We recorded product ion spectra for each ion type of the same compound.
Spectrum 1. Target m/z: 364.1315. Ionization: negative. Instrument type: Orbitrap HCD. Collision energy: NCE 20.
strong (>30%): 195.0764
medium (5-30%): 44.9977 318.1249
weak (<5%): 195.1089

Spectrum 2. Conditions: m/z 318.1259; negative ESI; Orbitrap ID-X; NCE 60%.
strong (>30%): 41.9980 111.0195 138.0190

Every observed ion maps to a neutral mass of 319.1333 from 364.1315 as [M+HCOO]-; 319.1332 from 318.1259 as [M-H]-.
- Deduce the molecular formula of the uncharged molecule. C16H18FN3O3
- Major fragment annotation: from the [M-H]- precursor, 138.0190 C6H4NO3-, 111.0195 C4H3N2O2-, 41.9980 CNO-
- Which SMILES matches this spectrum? O=C(NCC(=O)N1CCC1)C1CC(=O)N(c2ccc(F)cc2)C1
